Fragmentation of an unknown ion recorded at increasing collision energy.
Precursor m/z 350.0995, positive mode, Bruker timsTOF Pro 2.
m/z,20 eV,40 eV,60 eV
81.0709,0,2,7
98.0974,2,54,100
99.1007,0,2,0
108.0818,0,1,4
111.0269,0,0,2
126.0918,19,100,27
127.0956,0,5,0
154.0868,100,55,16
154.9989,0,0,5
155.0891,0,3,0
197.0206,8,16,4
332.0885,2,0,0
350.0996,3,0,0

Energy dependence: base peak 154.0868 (C8H12NO2+) at low CE -> 98.0974 (C6H12N+) at high CE.
{"adduct": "[M+H]+", "fragments": "197.0206 C8H9N2S2+; 154.0868 C8H12NO2+; 126.0918 C7H12NO+; 98.0974 C6H12N+", "formula": "C16H19N3O2S2", "smiles": "Cc1ccc(-c2csc(NC(=O)CN3CCCCCC3=O)n2)s1", "name": "N-[4-(5-methylthiophen-2-yl)-1,3-thiazol-2-yl]-2-(2-oxoazepan-1-yl)acetamide"}
